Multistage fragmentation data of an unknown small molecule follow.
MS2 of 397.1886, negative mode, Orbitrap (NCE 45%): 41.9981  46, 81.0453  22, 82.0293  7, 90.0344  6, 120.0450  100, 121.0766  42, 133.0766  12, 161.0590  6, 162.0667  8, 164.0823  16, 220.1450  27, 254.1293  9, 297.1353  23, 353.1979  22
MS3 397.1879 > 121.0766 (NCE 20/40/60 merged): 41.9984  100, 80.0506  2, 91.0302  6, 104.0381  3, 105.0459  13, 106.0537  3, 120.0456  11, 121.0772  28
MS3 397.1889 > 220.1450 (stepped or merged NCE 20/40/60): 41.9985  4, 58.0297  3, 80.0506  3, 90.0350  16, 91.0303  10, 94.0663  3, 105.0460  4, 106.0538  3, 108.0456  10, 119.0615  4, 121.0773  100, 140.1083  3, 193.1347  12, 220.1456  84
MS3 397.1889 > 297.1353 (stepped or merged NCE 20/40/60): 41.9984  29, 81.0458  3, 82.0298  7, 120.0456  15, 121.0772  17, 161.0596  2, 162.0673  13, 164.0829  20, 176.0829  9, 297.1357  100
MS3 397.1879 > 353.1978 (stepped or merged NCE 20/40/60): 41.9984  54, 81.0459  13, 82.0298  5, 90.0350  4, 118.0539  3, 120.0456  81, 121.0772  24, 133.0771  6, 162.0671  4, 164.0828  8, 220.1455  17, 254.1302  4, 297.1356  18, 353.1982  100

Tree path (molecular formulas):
C21H25N4O4- -(C14H16N2O4)-> C7H9N2-
C21H25N4O4- -(C9H7NO3)-> C12H18N3O-
C21H25N4O4- -(C5H8O2)-> C16H17N4O2-
C21H25N4O4- -(CO2)-> C20H25N4O2-
In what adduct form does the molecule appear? [M-H]-. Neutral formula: C21H26N4O4. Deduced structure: Cn1cc(C2C(CNC(=O)c3cccc(C(=O)O)c3)CC(=O)N2C(C)(C)C)cn1.
